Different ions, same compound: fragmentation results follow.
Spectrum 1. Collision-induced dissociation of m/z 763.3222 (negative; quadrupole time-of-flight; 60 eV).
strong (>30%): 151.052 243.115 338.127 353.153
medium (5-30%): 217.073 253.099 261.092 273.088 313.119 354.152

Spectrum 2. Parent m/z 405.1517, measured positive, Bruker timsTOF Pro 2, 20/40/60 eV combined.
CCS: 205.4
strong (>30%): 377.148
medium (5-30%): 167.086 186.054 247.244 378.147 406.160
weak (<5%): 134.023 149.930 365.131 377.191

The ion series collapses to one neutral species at 382.1647 from 763.3222 as [2M-H]-, 382.1625 from 405.1517 as [M+Na]+.
Which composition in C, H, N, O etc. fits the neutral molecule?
C20H22N4O4
Formula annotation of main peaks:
from the [M+Na]+ precursor, 377.148 C20H22N2NaO4+; 186.054 C11H8NO2+
In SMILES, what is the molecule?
C#CCCC1(CCNC(=O)c2ccc(N3C(=O)CC(C)(C)C3=O)cc2O)N=N1
What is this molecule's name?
N-{2-[3-(but-3-yn-1-yl)-3H-diazirin-3-yl]ethyl}-4-(3,3-dimethyl-2,5-dioxopyrrolidin-1-yl)-2-hydroxybenzamide
